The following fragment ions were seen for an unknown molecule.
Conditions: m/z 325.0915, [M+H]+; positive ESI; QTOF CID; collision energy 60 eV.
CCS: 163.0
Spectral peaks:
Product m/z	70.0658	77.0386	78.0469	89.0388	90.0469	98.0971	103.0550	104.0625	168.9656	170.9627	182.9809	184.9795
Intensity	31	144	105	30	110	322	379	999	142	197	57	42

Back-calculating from [M+H]+, 325.0915 - 1.0073 yields a neutral mass of 324.0842 Da.
The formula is C15H21BrN2O (+1.5 ppm, RDBE 6).
Interpreting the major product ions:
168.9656 C7H6Br+, loss of C8H16N2O
104.0625 C8H8+, loss of C7H14BrN2O
103.0550 C8H7+, loss of C7H15BrN2O
98.0971 C6H12N+, loss of C9H10BrNO
77.0386 C6H5+, loss of C9H17BrN2O; phenyl
Thus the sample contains 1-(4-amino-2-methylpiperidin-1-yl)-3-(2-bromophenyl)propan-1-one (C15H21BrN2O), drawn as C1(N)CCN(C(=O)CCc2ccccc2Br)C(C)C1.
